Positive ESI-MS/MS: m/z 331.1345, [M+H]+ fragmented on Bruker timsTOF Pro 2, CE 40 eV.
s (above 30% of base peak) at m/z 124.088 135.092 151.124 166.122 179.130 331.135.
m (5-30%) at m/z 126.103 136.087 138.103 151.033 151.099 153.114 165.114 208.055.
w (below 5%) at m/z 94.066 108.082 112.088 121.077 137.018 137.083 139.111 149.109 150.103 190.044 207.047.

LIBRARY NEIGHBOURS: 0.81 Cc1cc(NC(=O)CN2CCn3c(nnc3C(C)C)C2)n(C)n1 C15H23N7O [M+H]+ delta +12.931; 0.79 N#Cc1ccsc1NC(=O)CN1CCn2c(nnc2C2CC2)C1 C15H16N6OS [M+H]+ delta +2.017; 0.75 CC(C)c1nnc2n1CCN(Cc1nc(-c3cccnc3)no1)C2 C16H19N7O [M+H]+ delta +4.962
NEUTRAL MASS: 330.1263
CANDIDATE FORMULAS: C16H20F2O5 (-2.0 ppm), C13H23N4O2PS (-2.2 ppm), C15H18N6OS (+2.9 ppm), C14H20ClFN4O2 (+4.1 ppm); 62 CHNOPSFCl formulas within 10 ppm
FORMULA: C15H18N6OS
FRAGMENTS: 179.130 C9H15N4+; 135.092 C8H11N2+; 124.088 C6H10N3+
SMILES: CC(C)c1nnc2n1CCN(CC(=O)Nc1sccc1C#N)C2
NAME: N-(3-cyanothiophen-2-yl)-2-[3-(propan-2-yl)-5H,6H,7H,8H-[1,2,4]triazolo[4,3-a]pyrazin-7-yl]acetamide
